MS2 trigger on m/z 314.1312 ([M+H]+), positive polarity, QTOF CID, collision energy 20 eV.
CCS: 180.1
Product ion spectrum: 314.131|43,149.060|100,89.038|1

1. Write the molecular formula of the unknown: C17H16FN3O2
2. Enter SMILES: COCc1ccc(C(=O)NCc2nc3cc(F)ccc3[nH]2)cc1
